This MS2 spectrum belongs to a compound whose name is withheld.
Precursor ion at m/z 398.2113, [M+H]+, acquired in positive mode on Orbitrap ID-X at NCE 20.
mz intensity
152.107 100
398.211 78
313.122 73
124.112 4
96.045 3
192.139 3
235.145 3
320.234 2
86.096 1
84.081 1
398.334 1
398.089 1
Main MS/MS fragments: 313.122 C14H21N2O4S+, 192.139 C12H18NO+, 152.107 C9H14NO+, 124.112 C8H14N+, 96.045 C5H6NO+. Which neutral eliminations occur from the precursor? C5H11N (piperidine) to 313.122. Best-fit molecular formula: C19H31N3O4S. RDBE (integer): 6. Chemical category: Pyrrolidines / N-acylpyrrolidines. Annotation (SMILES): CC(C)C1C(=O)N(S(C)(=O)=O)C2CCN(C(=O)C=CCN3CCCCC3)C12.
